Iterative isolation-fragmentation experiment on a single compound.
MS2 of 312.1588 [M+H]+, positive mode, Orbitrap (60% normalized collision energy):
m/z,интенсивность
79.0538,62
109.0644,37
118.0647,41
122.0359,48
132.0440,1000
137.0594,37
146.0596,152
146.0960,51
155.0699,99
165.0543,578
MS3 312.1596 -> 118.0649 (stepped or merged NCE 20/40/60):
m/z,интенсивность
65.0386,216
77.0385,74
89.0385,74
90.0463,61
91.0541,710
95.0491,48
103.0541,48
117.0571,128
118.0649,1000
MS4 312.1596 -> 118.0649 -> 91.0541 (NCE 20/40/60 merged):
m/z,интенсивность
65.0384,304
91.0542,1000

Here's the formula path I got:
C19H22NO3+ -(C11H14O3)-> C8H8N+ -(CHN)-> C7H7+
1. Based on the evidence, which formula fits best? C19H21NO3
2. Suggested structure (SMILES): COc1ccc(C(=O)N2CCCCc3ccccc32)cc1OC
3. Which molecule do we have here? 1-(3,4-dimethoxybenzoyl)-2,3,4,5-tetrahydro-1H-1-benzazepine
